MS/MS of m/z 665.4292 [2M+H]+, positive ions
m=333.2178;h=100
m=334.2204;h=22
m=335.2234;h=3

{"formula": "C19H28N2O3", "fragments": "333.2178 C19H29N2O3+", "instrument": "Bruker timsTOF Pro 2", "collision_energy": "20 eV", "ccs": "265.4"}
